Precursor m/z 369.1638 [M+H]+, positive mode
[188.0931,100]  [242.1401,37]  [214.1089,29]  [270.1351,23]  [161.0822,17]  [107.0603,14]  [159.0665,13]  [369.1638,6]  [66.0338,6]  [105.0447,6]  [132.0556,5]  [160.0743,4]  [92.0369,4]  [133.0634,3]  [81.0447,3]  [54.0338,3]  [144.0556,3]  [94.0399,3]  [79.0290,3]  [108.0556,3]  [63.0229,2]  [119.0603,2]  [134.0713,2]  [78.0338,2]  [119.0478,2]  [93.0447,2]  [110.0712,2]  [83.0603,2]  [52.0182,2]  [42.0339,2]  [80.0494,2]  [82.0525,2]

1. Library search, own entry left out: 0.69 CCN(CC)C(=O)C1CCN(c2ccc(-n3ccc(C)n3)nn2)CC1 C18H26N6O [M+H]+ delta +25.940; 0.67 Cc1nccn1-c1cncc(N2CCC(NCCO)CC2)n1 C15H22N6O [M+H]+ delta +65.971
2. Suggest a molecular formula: C16H19F3N6O
3. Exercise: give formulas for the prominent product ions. 242.1401 C13H16N5+, 214.1089 C11H12N5+, 188.0931 C9H10N5+
4. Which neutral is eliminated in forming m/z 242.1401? C3H4F3NO
5. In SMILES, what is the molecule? Cn1nccc1-c1ccc(N2CCC(C(=O)NCC(F)(F)F)CC2)nn1
6. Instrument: Orbitrap ID-X, MSn scans merged into one pseudo-MS2
7. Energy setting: merged NCE 20/40/45/60
